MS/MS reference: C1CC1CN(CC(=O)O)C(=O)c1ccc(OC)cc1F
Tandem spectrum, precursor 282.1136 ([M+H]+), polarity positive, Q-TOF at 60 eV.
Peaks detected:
[74.0155, 5]
[75.0235, 8]
[77.0389, 21]
[81.0139, 7]
[82.0218, 21]
[95.0296, 60]
[97.0453, 10]
[110.0166, 100]
[125.0401, 4]
[138.0114, 6]
[153.0350, 65]
CCS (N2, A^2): 159.5
